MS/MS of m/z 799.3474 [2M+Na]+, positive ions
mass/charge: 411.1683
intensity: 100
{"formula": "C24H24N2O3", "instrument": "Bruker timsTOF Pro 2", "collision_energy": "20 eV", "ccs": "281.6"}
